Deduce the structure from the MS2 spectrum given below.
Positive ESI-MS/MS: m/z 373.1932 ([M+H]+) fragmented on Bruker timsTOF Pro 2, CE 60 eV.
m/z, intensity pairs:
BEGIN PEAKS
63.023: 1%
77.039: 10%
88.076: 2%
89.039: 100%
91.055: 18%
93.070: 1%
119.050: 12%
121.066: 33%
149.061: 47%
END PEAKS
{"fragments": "119.050 C8H7O+, 91.055 C7H7+, 89.039 C7H5+", "formula": "C21H25FN2O3", "smiles": "COCc1cccc(C(=O)NCC(c2cccc(F)c2)N2CCOCC2)c1"}
